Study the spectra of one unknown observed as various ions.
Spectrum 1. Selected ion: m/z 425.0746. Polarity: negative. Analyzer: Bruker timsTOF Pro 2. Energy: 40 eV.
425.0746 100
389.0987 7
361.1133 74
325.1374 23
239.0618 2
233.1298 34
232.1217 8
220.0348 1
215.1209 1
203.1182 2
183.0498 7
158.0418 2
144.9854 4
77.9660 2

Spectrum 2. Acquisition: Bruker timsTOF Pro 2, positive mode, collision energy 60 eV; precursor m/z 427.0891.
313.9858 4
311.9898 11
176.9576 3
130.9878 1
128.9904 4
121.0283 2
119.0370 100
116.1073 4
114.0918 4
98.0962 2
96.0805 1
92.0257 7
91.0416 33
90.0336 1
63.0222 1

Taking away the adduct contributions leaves 426.0819 from 425.0746 as [M-H]-, 426.0818 from 427.0891 as [M+H]+.
1. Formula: C19H20ClFN2O4S
2. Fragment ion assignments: from the [M+H]+ precursor, 311.9898 C13H8ClFNO3S+, 128.9904 C6H3ClF+, 116.1073 C6H14NO+, 114.0918 C6H12NO+, 91.0416 C6H5N+
3. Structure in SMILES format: c1c(F)ccc(Cl)c1S(=O)(=O)Nc1ccc(C(=O)N2CCC(CO)CC2)cc1
